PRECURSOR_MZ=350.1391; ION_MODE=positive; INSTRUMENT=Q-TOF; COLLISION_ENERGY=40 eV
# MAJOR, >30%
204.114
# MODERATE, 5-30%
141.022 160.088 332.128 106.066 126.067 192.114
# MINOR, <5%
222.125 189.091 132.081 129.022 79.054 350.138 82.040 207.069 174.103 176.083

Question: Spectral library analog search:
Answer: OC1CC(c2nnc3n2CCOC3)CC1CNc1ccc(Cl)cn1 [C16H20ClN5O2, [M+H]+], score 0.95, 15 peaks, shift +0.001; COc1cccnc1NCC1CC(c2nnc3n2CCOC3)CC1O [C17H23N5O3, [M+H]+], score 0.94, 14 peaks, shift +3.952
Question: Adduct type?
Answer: [M+H]+
Question: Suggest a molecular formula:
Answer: C16H20ClN5O2
Question: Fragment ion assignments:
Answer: 332.128 C16H19ClN5O+; 192.114 C10H14N3O+; 160.088 C9H10N3+; 141.022 C6H6ClN2+; 126.067 C5H8N3O+
Question: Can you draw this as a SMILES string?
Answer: OC1CC(c2nnc3n2CCOC3)CC1CNc1ncccc1Cl
